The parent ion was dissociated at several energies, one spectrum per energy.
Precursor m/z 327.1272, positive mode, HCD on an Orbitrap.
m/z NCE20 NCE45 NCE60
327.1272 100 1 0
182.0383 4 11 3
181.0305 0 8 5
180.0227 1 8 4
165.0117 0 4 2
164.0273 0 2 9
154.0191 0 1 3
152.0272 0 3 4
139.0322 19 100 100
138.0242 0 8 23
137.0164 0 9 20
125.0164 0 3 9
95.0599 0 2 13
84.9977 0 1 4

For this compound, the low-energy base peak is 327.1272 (C17H19N4OS+) and the high-energy base peak is 139.0322 (C6H7N2S+).
- Fragmented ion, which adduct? [M+H]+
- What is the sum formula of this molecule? C17H18N4OS
- Putative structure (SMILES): Cc1nc2sccn2c1C(=O)NN=Cc1ccc(C(C)C)cc1
